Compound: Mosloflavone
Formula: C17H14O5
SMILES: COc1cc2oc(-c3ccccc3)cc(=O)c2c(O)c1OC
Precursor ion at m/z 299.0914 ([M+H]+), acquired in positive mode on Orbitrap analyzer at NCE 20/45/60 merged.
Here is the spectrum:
>30%: 238.0629 [C15H10O3+] / 266.0576 [C16H10O4+] / 299.0919 [C17H15O5+]
5-30%: 108.0205 / 136.0157 / 210.0680 [C14H10O2+] / 284.0685 [C16H12O5+]
<5%: 153.0700 / 154.0260 / 154.0779 / 181.0652 / 255.0656 [C15H11O4+]
